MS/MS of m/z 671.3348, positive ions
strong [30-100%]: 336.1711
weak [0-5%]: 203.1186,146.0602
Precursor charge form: [2M+H]+
Neutral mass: 335.1634
What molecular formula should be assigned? C20H21N3O2
Annotation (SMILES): c12ccccc1C(NC(=O)NCc1ccc3c(c1)CC(=O)N3)CCC2
MS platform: Bruker timsTOF Pro 2
CE: 20 eV
CCS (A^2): 260.9
